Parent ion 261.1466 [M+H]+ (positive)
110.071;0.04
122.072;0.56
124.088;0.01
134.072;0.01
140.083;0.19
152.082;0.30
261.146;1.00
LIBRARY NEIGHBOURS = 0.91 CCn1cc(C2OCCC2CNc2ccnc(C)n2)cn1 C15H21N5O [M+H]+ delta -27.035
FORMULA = C12H16N6O
FRAGMENTS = 152.082 C7H10N3O+; 140.083 C6H10N3O+; 122.072 C6H8N3+; 110.071 C5H8N3+
NAME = 5-methyl-N-{[(2S,3S)-2-(1H-1,2,4-triazol-5-yl)oxolan-3-yl]methyl}pyrimidin-2-amine
SMILES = C1(c2ncn[nH]2)OCCC1CNc1ncc(C)cn1
INSTRUMENT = Bruker timsTOF Pro 2
COLLISION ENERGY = 20 eV
CCS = 155.3
